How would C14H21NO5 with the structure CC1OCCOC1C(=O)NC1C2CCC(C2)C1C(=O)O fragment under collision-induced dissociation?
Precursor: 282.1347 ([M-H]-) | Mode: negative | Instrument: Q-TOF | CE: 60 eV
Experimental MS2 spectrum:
100.040 1000 (C4H6NO2-) / 137.060 82 (C8H9O2-) / 144.065 77 (C6H10NO3-) / 154.089 124 (C8H12NO2-)
CCS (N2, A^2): 168.8
